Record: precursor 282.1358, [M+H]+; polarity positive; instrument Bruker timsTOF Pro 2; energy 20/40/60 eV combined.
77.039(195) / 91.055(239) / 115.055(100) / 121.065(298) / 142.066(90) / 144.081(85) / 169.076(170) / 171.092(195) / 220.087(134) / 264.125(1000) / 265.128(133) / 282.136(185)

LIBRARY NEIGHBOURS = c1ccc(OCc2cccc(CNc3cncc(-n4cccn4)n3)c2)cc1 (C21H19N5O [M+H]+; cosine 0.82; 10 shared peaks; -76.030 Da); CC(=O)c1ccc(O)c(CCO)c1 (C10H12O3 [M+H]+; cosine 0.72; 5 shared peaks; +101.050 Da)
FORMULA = C15H15N5O
PRECURSOR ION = C15H16N5O+
GROUPS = alcohol; benzene ring; pyrazole
SMILES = OCc1cccc(CNc2cncc(-n3cccn3)n2)c1
